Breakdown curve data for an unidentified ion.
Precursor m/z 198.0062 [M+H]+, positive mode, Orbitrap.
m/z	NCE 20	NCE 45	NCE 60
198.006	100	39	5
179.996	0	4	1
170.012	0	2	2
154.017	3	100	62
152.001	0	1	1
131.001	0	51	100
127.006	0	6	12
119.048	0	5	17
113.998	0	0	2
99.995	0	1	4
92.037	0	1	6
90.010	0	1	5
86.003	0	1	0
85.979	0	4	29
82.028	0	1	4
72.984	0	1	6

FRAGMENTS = 154.017 C6H5ClN3+, 119.048 C6H5N3+
FORMULA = C7H4ClN3O2
SMILES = O=C(O)c1cnc2ncc(Cl)cn12
